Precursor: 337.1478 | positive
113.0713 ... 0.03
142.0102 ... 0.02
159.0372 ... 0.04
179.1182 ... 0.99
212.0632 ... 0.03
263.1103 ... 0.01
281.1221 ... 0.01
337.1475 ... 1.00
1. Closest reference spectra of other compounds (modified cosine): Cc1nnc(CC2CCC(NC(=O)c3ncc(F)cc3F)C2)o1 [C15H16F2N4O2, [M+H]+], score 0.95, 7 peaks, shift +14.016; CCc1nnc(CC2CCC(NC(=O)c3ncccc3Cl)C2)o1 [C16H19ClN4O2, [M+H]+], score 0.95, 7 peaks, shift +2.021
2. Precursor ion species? [M+H]+
3. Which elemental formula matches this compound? C16H18F2N4O2
4. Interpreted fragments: 179.1182 C10H15N2O+, 159.0372 C6H5F2N2O+, 113.0713 C5H9N2O+
5. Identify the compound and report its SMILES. CCc1nnc(CC2CCC(NC(=O)c3ncc(F)cc3F)C2)o1
6. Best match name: N-[(1S,3R)-3-[(5-ethyl-1,3,4-oxadiazol-2-yl)methyl]cyclopentyl]-3,5-difluoropyridine-2-carboxamide
7. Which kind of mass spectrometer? Bruker timsTOF Pro 2
8. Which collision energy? 20 eV
9. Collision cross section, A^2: 175.5
